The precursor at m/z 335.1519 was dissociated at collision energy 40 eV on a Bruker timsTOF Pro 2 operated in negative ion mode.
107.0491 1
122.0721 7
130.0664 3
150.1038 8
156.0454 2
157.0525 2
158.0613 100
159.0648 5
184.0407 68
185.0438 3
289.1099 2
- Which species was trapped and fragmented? [M-H]-
- Possible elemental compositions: C12H20N10S (-0.4 ppm), C19H20N4O2 (+1.6 ppm), C9H21FN10OS (-3.8 ppm), C17H30Cl2O2 (-9.2 ppm); 44 CHNOPSFCl formulas within 10 ppm
- Which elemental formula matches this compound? C19H20N4O2
- Compound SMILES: Cn1nc(C2CCC2)cc1NC(=O)Cc1cc2ccccc2[nH]c1=O
